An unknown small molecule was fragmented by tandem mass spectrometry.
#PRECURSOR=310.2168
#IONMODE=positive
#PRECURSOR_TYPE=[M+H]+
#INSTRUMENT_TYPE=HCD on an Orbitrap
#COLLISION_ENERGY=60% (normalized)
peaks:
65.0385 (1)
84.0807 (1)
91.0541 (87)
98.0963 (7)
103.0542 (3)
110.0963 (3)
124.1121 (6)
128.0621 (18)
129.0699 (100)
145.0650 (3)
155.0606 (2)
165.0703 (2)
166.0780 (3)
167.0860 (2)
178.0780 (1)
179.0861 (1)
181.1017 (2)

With [M+H]+ as the ion type, we get M = 310.2168 - 1.0073 = 309.2095.
5 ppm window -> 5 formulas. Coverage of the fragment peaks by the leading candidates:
C13H29ClFN5 -0.1 ppm, 5%
C21H27NO +0.8 ppm, 99%
C11H25F2N7O +2.1 ppm, 7%
C18H28FNO2 -2.9 ppm, 45%
Since C21H27NO explains more fragment intensity than any rival, it was chosen (+0.8 ppm, RDBE 9).
Top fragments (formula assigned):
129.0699 C10H9+, loss of C11H19NO
128.0621 C10H8+, loss of C11H20NO
124.1121 C8H14N+, loss of C13H14O
98.0963 C6H12N+, loss of C15H16O
91.0541 C7H7+, loss of C14H21NO
Can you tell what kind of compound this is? Benzene and substituted derivatives / Diphenylmethanes
Our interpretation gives Diphenidol (C21H27NO): N1(CCCC(O)(c2ccccc2)c2ccccc2)CCCCC1
